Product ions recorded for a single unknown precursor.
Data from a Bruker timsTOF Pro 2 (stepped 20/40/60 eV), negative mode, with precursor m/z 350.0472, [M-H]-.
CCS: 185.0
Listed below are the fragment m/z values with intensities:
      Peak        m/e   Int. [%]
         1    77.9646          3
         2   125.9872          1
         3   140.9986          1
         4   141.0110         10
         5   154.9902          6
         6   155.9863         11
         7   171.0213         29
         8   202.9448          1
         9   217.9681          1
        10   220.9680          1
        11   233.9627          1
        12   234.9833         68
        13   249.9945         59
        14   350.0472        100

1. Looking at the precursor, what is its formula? C13H17ClNO6S-
2. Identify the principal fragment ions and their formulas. 249.9945 C8H9ClNO4S-; 234.9833 C8H8ClO4S-; 171.0213 C8H8ClO2-
3. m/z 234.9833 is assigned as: C8H8ClO4S-
4. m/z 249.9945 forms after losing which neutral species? C5H8O2
5. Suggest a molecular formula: C13H18ClNO6S
6. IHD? 5
7. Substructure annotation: carboxylic acid, methoxy, sulfonamide, benzene ring, aryl chloride
8. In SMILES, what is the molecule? C(C)(C)C(NS(=O)(=O)c1cc(Cl)c(OC)cc1OC)C(=O)O
